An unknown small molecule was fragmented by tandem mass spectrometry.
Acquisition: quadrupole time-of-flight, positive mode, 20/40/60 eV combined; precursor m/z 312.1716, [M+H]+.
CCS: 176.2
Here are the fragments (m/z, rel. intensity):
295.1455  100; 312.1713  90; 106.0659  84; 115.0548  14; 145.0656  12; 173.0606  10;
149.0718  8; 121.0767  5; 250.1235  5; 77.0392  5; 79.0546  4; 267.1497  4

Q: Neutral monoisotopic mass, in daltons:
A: 311.1634
Q: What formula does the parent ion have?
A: C18H22N3O2+
Q: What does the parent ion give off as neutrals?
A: H3N (ammonia) to 295.1455
Q: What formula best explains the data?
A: C18H21N3O2
Q: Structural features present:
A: amide; methoxy; primary amine; benzene ring; pyridine
Q: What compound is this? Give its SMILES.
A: c1cnc(C)c(CNC(=O)C2(N)CCc3c(OC)cccc32)c1
Q: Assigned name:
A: 1-amino-4-methoxy-N-[(2-methylpyridin-3-yl)methyl]-2,3-dihydro-1H-indene-1-carboxamide
